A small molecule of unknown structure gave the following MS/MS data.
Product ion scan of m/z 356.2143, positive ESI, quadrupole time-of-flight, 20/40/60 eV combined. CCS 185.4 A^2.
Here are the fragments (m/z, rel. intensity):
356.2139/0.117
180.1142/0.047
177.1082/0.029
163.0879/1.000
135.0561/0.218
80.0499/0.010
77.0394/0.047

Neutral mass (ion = [M+H]+): 356.2143 - 1.0073 = 355.2070 Da.
Candidates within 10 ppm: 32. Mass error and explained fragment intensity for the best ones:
C18H27F2N3O2 -0.3 ppm, 100%
C13H25N9O3 -2.8 ppm, 100%
C21H26FN3O +2.9 ppm, 100%
C21H26FN3O or C13H25N9O3? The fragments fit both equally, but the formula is C21H26FN3O (+2.9 ppm, RDBE 10).
The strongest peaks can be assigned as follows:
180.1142 C9H14N3O+, loss of C12H13F
163.0879 C9H11N2O+, loss of C12H16FN
135.0561 C7H7N2O+, loss of C14H20FN
Rough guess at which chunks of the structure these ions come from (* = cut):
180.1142 *NC(=O)c1cc(C2CC2)n(CC)n1
163.0879 *C(=O)c1cc(C2CC2)n(CC)n1
135.0561 *C(=O)c1cc(C2CC2)n(*)n1
Solution: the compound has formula C21H26FN3O and SMILES CCn1nc(C(=O)NC2(C(C)(C)c3ccc(F)cc3)CC2)cc1C1CC1.
